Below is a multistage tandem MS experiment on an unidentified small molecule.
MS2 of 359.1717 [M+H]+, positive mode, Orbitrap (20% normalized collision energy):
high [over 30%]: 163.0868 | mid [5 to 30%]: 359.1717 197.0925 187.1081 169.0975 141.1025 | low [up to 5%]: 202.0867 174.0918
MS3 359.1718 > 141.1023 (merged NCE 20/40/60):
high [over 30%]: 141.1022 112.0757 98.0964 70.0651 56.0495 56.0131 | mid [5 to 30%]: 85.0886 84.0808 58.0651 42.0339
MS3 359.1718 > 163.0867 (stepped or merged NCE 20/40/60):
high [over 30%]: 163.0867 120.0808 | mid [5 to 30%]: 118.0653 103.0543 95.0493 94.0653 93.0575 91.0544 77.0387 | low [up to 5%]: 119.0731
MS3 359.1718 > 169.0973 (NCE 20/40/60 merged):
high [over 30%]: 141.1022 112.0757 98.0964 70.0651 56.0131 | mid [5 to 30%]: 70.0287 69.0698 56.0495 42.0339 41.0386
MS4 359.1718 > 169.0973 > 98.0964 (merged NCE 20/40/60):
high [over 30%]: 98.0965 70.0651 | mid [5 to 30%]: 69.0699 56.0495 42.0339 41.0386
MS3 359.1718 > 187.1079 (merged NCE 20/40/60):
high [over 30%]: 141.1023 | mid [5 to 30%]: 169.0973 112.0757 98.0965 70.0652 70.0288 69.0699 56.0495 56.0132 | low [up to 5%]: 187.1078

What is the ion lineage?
C18H23N4O4+ -(C11H10N2O3)-> C7H13N2O+
C18H23N4O4+ -(C9H12N2O3)-> C9H11N2O+
C18H23N4O4+ -(C10H10N2O2)-> C8H13N2O2+ -(C2HNO2)-> C6H12N+
1. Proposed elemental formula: C18H22N4O4
2. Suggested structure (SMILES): CCC1(CC)NC(=O)N(CC(=O)Nc2ccc3c(c2)C(=O)NCC3)C1=O
